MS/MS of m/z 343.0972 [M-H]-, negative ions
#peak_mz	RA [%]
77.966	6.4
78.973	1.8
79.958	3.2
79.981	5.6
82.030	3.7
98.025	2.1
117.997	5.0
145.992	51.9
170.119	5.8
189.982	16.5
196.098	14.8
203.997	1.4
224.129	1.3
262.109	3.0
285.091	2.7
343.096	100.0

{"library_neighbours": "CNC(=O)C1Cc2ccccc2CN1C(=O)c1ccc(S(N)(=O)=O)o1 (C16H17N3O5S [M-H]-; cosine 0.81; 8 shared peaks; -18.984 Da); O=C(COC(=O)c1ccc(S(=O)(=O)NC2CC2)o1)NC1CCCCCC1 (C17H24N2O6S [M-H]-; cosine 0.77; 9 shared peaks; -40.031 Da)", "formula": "C14H20N2O6S", "fragments": "196.098 C10H14NO3-, 189.982 C5H4NO5S-, 170.119 C9H16NO2-, 145.992 C4H4NO3S-, 77.966 NO2S-", "smiles": "CC1CCC(NC(=O)COC(=O)c2ccc(S(N)(=O)=O)o2)CC1", "instrument": "Bruker timsTOF Pro 2", "collision_energy": "20/40/60 eV combined", "ccs": "178.0"}
